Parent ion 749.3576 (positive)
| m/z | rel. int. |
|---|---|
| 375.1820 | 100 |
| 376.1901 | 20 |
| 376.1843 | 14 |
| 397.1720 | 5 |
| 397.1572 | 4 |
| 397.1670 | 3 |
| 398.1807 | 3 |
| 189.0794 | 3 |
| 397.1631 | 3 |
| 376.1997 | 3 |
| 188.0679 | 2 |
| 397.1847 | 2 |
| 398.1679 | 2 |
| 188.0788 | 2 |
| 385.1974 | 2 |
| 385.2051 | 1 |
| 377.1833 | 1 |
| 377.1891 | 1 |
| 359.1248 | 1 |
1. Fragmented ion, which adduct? [2M+H]+
2. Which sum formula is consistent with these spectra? C22H22N4O2
3. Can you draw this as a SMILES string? [nH]1c(C2CCCN2C(=O)c2ccc(NC(=O)C3CC3)cc2)nc2ccccc12
4. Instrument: Bruker timsTOF Pro 2
5. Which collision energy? 40 eV
6. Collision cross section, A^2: 268.1
